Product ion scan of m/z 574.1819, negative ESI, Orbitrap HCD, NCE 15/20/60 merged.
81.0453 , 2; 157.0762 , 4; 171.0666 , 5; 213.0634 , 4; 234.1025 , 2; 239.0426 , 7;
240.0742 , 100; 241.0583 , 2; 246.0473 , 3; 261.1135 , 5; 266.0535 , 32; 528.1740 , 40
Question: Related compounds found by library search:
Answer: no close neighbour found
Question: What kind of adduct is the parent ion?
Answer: [M+HCOO]-
Question: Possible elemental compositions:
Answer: C28H22F3N7O (-0.2 ppm), C15H36ClN5O11S (+3.1 ppm), C21H28FN5O10 (+3.2 ppm), C18H33Cl2N7O7 (+3.5 ppm); 209 CHNOPSFCl formulas within 5 ppm
Question: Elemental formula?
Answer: C28H22F3N7O
Question: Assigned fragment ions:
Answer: 528.1740 C28H21F3N7O-; 261.1135 C16H13N4-
Question: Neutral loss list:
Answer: CH2O2 (formic acid from the adduct) to 528.1740
Question: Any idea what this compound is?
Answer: Nilotinib
Question: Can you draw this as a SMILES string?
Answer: Cc1cn(-c2cc(NC(=O)c3ccc(C)c(Nc4nccc(-c5cccnc5)n4)c3)cc(C(F)(F)F)c2)cn1
